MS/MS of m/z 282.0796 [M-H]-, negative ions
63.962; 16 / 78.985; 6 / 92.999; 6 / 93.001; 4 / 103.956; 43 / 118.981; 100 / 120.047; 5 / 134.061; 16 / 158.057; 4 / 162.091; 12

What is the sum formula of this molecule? C13H17NO4S
Note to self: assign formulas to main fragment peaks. 162.091 C10H12NO-; 134.061 C8H8NO-; 118.981 C3H3O3S-; 103.956 C2O3S-; 63.962 O2S-
Calc. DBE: 6
Please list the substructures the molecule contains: amide, sulfone, phenol, benzene ring
Structure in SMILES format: O=S(C)(=O)CC(=O)N1CCC(C)c2cccc(O)c21
Name: 1-(8-hydroxy-4-methyl-1,2,3,4-tetrahydroquinolin-1-yl)-2-methanesulfonylethan-1-one
Which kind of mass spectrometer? Bruker timsTOF Pro 2
CE: 40 eV
Collision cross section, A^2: 160.4
